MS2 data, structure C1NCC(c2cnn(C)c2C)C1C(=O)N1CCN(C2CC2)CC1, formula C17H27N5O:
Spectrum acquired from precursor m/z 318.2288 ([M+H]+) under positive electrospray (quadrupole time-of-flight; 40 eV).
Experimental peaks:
Mass, height, assignment
96.0449, 0.08, C5H6NO+
98.0966, 0.08, C6H12N+
109.0762, 1.00, C6H9N2+
121.0761, 0.12, C7H9N2+
123.0922, 0.18, C7H11N2+
127.1236, 0.37, C7H15N2+
135.0923, 0.16, C8H11N2+
138.1032, 0.41, C7H12N3+
150.1036, 0.59, C8H12N3+
153.1031, 0.06, C8H13N2O+
163.0874, 0.35, C9H11N2O+
192.1128, 0.09, C10H14N3O+
CCS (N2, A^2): 184.4
